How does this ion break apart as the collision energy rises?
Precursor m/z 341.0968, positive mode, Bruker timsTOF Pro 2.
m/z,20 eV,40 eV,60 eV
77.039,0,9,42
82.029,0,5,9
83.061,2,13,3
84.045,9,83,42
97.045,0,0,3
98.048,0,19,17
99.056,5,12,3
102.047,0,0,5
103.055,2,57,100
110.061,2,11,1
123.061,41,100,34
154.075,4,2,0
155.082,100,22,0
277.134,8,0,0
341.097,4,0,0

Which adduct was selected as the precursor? [M+H]+
Main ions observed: 123.061 C8H8F+; 99.056 C4H7N2O+; 98.048 C4H6N2O+; 84.045 C4H6NO+; 83.061 C4H7N2+; 77.039 C6H5+
Candidate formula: C15H17FN2O4S
Name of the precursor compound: 2-[1-(2-fluorophenyl)ethanesulfonyl]-N-(3-methyl-1,2-oxazol-5-yl)propanamide
Output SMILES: Cc1cc(NC(=O)C(C)S(=O)(=O)C(C)c2ccccc2F)on1
